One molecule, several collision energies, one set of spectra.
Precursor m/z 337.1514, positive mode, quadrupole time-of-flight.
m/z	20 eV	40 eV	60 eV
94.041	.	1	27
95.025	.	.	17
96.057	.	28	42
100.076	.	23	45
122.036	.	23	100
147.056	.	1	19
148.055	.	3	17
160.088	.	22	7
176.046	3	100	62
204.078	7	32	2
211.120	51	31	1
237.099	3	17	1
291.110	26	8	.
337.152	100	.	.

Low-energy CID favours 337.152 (C15H21N4O5+), whereas high-energy CID favours 122.036 (C5H4N3O+).
Note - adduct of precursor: [M+H]+
Label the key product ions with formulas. 291.110 C13H15N4O4+; 237.099 C10H13N4O3+; 211.120 C9H15N4O2+; 204.078 C10H10N3O2+; 176.046 C8H6N3O2+; 160.088 C9H10N3+; 147.056 C8H7N2O+; 122.036 C5H4N3O+
What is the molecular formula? C15H20N4O5
SMILES: O=C(Cn1cc(NC(=O)C2(C(=O)O)CCC2)cn1)N1CCOCC1
